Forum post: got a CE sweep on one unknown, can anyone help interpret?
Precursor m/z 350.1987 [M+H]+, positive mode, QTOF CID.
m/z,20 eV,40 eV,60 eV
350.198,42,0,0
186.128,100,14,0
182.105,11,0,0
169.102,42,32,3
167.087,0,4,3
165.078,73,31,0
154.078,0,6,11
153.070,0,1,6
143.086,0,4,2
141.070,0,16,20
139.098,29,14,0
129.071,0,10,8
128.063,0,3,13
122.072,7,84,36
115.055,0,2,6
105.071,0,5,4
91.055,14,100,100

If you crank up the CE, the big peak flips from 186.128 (C13H16N+) to 91.055 (C7H7+).
Anyone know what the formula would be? C20H23N5O
Annotated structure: O=C(NCc1nc(C2CC2)n[nH]1)N1C2C=C(c3ccccc3)CC1CC2
